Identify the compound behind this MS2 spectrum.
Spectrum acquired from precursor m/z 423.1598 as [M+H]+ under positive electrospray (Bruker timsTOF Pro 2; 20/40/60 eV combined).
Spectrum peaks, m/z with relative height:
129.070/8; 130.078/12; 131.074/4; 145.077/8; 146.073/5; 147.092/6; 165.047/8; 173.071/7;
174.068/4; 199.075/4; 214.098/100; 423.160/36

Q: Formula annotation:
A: C23H23ClN4O2
Q: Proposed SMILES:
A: Cc1ccc(-n2nc(C)cc2NC(=O)C(=O)NC(c2ccc(Cl)cc2)C2CC2)cc1
Q: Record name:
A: N'-[(4-chlorophenyl)(cyclopropyl)methyl]-N-[3-methyl-1-(4-methylphenyl)-1H-pyrazol-5-yl]ethanediamide
